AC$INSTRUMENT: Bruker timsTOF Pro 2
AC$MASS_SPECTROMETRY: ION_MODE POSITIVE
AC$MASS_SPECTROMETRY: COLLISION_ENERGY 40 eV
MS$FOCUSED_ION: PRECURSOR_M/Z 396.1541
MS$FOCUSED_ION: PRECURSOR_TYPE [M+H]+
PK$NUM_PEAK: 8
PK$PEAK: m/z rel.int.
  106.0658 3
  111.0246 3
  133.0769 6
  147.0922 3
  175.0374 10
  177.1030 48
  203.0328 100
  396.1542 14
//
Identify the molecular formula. C19H20F3N3O3
Which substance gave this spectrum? N-{[6-(morpholin-4-yl)pyridin-2-yl]methyl}-3-(2,2,2-trifluoroethoxy)benzamide
Annotation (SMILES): O=C(NCc1cccc(N2CCOCC2)n1)c1cccc(OCC(F)(F)F)c1
